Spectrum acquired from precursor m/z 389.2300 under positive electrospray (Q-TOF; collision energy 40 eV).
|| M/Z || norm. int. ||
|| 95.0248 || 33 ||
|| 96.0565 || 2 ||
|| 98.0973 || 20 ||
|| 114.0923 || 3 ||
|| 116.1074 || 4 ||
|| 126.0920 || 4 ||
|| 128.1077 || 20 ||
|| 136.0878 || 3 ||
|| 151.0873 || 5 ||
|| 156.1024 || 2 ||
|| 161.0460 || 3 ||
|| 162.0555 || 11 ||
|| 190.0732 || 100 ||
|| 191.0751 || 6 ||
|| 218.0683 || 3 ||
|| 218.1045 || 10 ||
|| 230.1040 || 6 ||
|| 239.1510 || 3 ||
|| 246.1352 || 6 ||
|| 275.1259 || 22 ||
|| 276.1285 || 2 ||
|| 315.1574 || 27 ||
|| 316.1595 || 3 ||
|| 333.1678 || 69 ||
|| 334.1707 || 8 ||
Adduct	[M+H]+
Fragments	333.1678 C15H21N6O3+; 315.1574 C15H19N6O2+; 275.1259 C12H15N6O2+; 218.1045 C10H12N5O+; 190.0732 C8H8N5O+; 128.1077 C7H14NO+; 98.0973 C6H12N+; 95.0248 C4H3N2O+
Neutral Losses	C4H8 (butene) to 333.1678
Formula	C19H28N6O3
Groups	amide, morpholine, pyrazole
Smiles	CC1CN(C(=O)Cn2cc(NC(=O)c3cnn(C(C)(C)C)c3)cn2)CC(C)O1
Name	1-tert-butyl-N-{1-[2-(2,6-dimethylmorpholin-4-yl)-2-oxoethyl]-1H-pyrazol-4-yl}-1H-pyrazole-4-carboxamide
